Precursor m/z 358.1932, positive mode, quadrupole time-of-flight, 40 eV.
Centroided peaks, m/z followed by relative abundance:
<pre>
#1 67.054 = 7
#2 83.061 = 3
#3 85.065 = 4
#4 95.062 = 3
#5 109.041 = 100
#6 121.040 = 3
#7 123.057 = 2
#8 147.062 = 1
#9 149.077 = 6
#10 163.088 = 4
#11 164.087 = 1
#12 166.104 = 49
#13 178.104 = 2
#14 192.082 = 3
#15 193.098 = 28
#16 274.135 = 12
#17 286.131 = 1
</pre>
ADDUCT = [M+H]+
FORMULA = C20H24FN3O2
SMILES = Cc1c(C(=O)NC2(Cc3ccc(F)cc3)CC2)cnn1C1CCOCC1
